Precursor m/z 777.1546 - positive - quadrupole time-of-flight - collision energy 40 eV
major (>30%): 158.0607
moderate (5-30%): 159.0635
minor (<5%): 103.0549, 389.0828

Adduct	[2M+H]+
Neutral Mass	388.0729
Formula	C18H16N2O6S
Fragments	158.0607 C10H8NO+
Name	(5-phenyl-1,3-oxazol-2-yl)methyl 4-methoxy-3-sulfamoylbenzoate
Smiles	COc1ccc(C(=O)OCc2ncc(-c3ccccc3)o2)cc1S(N)(=O)=O
